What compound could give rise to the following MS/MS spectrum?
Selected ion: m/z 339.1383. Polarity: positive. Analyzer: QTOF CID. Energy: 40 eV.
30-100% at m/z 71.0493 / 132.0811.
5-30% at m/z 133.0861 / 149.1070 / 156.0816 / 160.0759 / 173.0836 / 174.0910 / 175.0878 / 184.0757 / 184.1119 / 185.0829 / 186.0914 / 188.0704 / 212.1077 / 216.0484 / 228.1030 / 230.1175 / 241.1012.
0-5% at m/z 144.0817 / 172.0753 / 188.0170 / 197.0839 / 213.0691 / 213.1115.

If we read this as [M+H]+, the neutral should be 339.1383 - 1.0073 = 338.1310 Da.
67 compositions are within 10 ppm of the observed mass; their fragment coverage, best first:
C15H20FN4O2P +0.7 ppm, 100%
C14H16F2N6O2 +2.2 ppm, 100%
C16H22N2O4S +2.9 ppm, 100%
C14H19FN6OS -4.4 ppm, 94%
C10H23N6O3PS +6.0 ppm, 93%
Both C16H22N2O4S and C14H16F2N6O2 annotate the same product ions, yet the formula is C16H22N2O4S (+2.9 ppm, RDBE 7).
Here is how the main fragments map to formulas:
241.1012 C11H17N2O2S+, loss of C5H6O2
216.0484 C12H10NOS+, loss of C4H13NO3
212.1077 C14H14NO+, loss of C2H9NO3S
186.0914 C12H12NO+, loss of C4H11NO3S
184.0757 C12H10NO+, loss of C4H13NO3S
174.0910 C11H12NO+, loss of C5H11NO3S
160.0759 C10H10NO+, loss of C6H13NO3S
132.0811 C9H10N+, loss of C7H13NO4S
71.0493 C4H7O+, loss of C12H16N2O3S
Structural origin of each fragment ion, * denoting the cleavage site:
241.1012 *N1CCCc2ccc(S(=O)(=O)N(C)C)cc21
160.0759 *C(=O)N1CCCc2ccc(*)cc21
132.0811 *c1ccc2c(c1)N(*)CCC2
71.0493 *C1CCCO1
Hence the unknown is C1CCOC1C(=O)N1CCCc2ccc(S(=O)(=O)N(C)C)cc21, corresponding to C16H22N2O4S.
